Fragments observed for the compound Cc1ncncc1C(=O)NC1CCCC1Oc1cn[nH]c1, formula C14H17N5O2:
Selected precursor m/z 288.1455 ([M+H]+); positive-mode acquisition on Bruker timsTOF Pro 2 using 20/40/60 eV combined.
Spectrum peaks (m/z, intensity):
|| M/Z || Rel. Int. || label ||
|| 66.0339 || 0.09 || C4H4N+ ||
|| 80.0367 || 0.02 || C4H4N2+ ||
|| 84.0807 || 0.12 || C5H10N+ ||
|| 85.0398 || 0.08 || C3H5N2O+ ||
|| 93.0452 || 0.19 || C5H5N2+ ||
|| 94.0286 || 0.04 || C5H4NO+ ||
|| 119.0609 || 0.03 || C7H7N2+ ||
|| 121.0402 || 1.00 || C6H5N2O+ ||
|| 135.0921 || 0.02 || C8H11N2+ ||
|| 138.0666 || 0.08 || C6H8N3O+ ||
|| 168.1142 || 0.02 || C8H14N3O+ ||
|| 190.0973 || 0.04 || C10H12N3O+ ||
|| 204.1137 || 0.20 || C11H14N3O+ ||
|| 288.1461 || 0.35 || C14H18N5O2+ ||
CCS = 168.4
